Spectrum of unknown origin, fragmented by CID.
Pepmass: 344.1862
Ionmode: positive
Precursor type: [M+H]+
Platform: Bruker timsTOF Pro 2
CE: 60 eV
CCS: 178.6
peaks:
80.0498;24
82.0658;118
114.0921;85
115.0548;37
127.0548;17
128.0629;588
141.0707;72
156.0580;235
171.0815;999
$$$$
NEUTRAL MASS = 343.1784
PRECURSOR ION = C20H26NO4+
FRAGMENTS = 171.0815 C12H11O+, 156.0580 C11H8O+, 128.0629 C10H8+, 114.0921 C6H12NO+, 82.0658 C5H8N+
FORMULA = C20H25NO4
RDBE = 9
GROUPS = amide; methoxy; benzene ring; pyrrolidine
SMILES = C1(OC)CC(COC)N(C(=O)Cc2cccc3ccc(OC)cc23)C1
